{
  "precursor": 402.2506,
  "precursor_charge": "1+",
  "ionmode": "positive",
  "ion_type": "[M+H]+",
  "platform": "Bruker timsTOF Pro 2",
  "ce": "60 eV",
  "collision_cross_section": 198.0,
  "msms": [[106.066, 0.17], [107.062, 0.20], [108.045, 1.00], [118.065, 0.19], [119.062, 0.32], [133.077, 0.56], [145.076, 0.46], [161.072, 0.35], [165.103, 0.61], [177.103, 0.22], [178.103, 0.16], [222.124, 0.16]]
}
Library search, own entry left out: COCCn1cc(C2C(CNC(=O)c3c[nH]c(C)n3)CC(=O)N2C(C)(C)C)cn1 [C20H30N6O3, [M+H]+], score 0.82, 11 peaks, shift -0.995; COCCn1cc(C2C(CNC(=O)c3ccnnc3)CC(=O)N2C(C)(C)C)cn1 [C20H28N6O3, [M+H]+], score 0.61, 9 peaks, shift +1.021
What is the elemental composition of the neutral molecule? C21H31N5O3
Parent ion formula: C21H32N5O3+
Give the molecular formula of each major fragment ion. 177.103 C10H13N2O+; 165.103 C9H13N2O+; 161.072 C9H9N2O+; 145.076 C9H9N2+; 133.077 C8H9N2+; 119.062 C7H7N2+; 108.045 C6H6NO+; 107.062 C6H7N2+
Anyone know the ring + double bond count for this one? 9
Can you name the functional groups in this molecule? amide; lactam; methoxy; pyrazole
Write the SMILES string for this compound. COCCn1cc(C2C(CNC(=O)c3cccn3C)CC(=O)N2C(C)(C)C)cn1
